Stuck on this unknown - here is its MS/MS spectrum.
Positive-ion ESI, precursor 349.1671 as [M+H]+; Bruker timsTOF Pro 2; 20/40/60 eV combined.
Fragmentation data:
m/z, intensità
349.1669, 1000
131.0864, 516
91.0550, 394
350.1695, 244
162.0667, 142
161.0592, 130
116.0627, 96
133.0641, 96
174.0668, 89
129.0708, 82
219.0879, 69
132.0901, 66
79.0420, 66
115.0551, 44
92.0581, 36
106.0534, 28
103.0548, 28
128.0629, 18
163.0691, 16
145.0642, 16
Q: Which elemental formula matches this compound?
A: C20H20N4O2
Q: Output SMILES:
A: O=C(COc1cccc(-n2cncn2)c1)NC(c1ccccc1)C1CC1
Q: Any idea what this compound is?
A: N-[cyclopropyl(phenyl)methyl]-2-[3-(1H-1,2,4-triazol-1-yl)phenoxy]acetamide
